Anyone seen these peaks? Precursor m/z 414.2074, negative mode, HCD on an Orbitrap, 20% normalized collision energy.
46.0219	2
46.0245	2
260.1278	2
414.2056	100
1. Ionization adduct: [M-H]-
2. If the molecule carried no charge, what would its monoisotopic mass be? 415.2147
3. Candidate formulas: C27H29NO3 (-0.2 ppm), C15H29F4N7S (+1.3 ppm), C21H35Cl2N3O (-2.5 ppm); 39 CHNOPSFCl formulas within 5 ppm
4. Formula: C27H29NO3
5. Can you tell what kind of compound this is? Phenylquinolines
6. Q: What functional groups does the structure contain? ester, ketone, benzene ring
7. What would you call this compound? ITD-1
8. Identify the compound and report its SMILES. C1(C)(C)CC(=O)C2=C(C1)NC(C)=C(C(=O)OCC)C2c1ccc(-c2ccccc2)cc1
